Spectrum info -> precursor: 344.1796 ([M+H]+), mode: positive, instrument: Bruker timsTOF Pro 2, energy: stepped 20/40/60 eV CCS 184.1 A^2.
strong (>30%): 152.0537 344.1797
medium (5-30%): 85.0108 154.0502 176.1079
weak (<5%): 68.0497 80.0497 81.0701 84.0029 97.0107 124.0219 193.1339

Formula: C19H25N3OS
Smiles: C1(C(=O)NC(C)c2csc(C3CC3)n2)CCC(n2cccc2)CC1
Name: N-[1-(2-cyclopropyl-1,3-thiazol-4-yl)ethyl]-4-(1H-pyrrol-1-yl)cyclohexane-1-carboxamide
